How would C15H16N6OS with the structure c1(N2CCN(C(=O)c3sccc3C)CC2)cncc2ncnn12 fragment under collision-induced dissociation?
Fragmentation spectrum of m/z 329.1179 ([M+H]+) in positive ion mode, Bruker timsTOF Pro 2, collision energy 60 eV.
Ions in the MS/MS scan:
97.011 18 C5H5S+
109.051 2
123.026 5
125.006 100 C6H5OS+
CCS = 177.5
